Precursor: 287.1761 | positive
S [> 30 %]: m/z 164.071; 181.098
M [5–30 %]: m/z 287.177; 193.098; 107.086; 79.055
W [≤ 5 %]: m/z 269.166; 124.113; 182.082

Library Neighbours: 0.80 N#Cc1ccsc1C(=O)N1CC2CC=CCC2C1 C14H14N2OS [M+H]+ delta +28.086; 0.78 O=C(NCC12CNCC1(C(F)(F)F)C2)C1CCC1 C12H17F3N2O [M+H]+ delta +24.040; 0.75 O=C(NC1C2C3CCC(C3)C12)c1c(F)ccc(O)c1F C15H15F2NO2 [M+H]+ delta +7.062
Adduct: [M+H]+
Candidate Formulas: C10H22N8S (0.0 ppm), C9H24ClFN6O (+1.4 ppm), C8H24FN6O2P (+2.0 ppm), C17H22N2O2 (+2.4 ppm), C11H24F2N2O4 (-5.6 ppm); 16 CHNOPSFCl formulas within 10 ppm
Formula: C17H22N2O2
Neutral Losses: H2O (water) to 269.166
Rdbe: 8
Groups: amide, pyridine
Smiles: CCc1nc(O)c(C(=O)N2CC=CC23CCCC3)cc1C
Instrument: Bruker timsTOF Pro 2
Collision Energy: 20 eV
